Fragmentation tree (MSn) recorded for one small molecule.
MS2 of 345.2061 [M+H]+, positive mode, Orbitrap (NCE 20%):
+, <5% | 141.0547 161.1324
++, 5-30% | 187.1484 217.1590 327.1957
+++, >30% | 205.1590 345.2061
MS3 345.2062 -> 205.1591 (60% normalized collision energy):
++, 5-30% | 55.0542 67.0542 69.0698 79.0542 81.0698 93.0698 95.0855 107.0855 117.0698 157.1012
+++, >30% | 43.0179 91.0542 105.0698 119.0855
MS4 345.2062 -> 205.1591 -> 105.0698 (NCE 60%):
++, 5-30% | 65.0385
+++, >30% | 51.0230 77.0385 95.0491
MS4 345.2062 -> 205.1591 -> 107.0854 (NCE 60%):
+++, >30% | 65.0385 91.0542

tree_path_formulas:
C21H29O4+ -(C7H8O3)-> C14H21O+ -(C6H12O)-> C8H9+
C21H29O4+ -(C7H8O3)-> C14H21O+ -(C6H10O)-> C8H11+
formula	C21H28O4
smiles	C12(C)C(=O)C=CC(C)(C)C1CCC1(C)OC3=C(CC12)C(=O)CC(C)O3
